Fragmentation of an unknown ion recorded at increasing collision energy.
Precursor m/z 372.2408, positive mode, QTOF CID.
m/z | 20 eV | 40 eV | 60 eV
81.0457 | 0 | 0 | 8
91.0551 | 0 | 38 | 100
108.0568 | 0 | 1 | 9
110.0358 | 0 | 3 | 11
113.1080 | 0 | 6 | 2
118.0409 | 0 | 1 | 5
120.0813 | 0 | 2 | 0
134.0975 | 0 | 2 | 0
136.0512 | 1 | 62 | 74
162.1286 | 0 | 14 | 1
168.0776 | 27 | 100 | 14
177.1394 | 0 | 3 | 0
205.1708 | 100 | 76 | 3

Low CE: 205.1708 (C13H21N2+) most intense. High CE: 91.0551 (C7H7+) most intense.
Q: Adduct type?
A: [M+H]+
Q: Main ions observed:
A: 205.1708 C13H21N2+; 168.0776 C7H10N3O2+; 162.1286 C11H16N+; 136.0512 C6H6N3O+; 110.0358 C4H4N3O+; 91.0551 C7H7+
Q: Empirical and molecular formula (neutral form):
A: C20H29N5O2
Q: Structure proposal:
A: COCCn1ccc(NC(=O)N2CCCN(Cc3ccccc3)CC2C)n1
